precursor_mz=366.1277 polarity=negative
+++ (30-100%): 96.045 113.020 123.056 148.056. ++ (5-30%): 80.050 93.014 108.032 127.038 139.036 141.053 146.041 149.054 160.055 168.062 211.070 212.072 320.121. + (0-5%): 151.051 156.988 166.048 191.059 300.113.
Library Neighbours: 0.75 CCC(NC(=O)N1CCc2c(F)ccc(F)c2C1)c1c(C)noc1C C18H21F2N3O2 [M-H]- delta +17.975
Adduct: [M+HCOO]-
Formula: C16H17F2N3O2
Precursor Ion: C17H18F2N3O4-
Smiles: Cc1noc(C)c1CNC(=O)N1CCc2c(F)ccc(F)c2C1
Instrument: Bruker timsTOF Pro 2
Collision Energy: 40 eV
Ccs: 184.2
